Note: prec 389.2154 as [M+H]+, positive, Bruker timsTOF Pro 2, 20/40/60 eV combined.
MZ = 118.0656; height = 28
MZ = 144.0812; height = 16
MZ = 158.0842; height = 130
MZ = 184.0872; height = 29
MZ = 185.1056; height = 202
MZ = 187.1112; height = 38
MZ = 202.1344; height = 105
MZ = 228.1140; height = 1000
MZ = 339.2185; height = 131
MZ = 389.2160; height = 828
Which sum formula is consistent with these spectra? C21H26F2N4O
Lost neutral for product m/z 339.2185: CF2
Candidate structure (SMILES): Cc1nccn1-c1ccc(C(C)NC(=O)NC2CCC3(CC2)CC3(F)F)cc1
Give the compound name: 3-{1,1-difluorospiro[2.5]octan-6-yl}-1-{1-[4-(2-methyl-1H-imidazol-1-yl)phenyl]ethyl}urea
